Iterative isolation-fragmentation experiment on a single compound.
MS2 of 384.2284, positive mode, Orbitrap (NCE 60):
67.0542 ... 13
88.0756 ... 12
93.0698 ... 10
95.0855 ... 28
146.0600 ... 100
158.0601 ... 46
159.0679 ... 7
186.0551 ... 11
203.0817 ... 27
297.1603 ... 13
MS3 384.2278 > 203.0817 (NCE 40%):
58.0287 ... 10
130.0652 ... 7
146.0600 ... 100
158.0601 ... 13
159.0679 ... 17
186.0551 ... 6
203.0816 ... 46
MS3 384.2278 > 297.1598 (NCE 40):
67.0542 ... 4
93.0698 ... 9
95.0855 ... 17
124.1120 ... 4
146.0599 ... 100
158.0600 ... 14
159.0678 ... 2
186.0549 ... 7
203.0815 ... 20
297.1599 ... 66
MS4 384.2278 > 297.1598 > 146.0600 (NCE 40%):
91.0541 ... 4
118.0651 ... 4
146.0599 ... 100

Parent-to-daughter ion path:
C22H30N3O3+ -(C11H19NO)-> C11H11N2O2+
C22H30N3O3+ -(C4H9NO)-> C18H21N2O2+ -(C9H13NO)-> C9H8NO+
Selected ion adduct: [M+H]+. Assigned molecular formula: C22H29N3O3. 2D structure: O=C(Cn1ccc(=O)c2ccccc21)NCC1(N2CCOCC2)CCCCC1.
